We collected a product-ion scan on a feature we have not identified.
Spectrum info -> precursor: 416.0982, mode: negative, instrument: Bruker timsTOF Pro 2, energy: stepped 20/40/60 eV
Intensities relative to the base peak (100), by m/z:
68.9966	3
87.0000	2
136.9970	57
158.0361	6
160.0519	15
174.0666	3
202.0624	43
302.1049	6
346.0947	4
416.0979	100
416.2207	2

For [M-H]- the neutral molecule weighs 416.0982 + 1.0073 = 417.1055.
207 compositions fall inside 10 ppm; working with C19H14F3N5O3 (+1.4 ppm; RDBE 14).
The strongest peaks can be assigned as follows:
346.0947 C18H12N5O3-, loss of CHF3
302.1049 C17H12N5O-, loss of C2HF3O2
202.0624 C10H8N3O2-, loss of C9H5F3N2O
160.0519 C8H6N3O-, loss of C11H7F3N2O2
158.0361 C8H4N3O-, loss of C11H9F3N2O2
136.9970 C3F3N2O-, loss of C16H13N3O2
These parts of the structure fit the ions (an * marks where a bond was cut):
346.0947 *c1nc(-c2cccc(C(=O)Nc3[nH]nc(-c4ccc(C)o4)c3C)c2)no1
202.0624 *C(=O)Nc1[nH]nc(-c2ccc(C)o2)c1C
136.9970 *c1noc(C(F)(F)F)n1
So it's Cc1ccc(-c2n[nH]c(NC(=O)c3cccc(-c4noc(C(F)(F)F)n4)c3)c2C)o1, which fits C19H14F3N5O3.
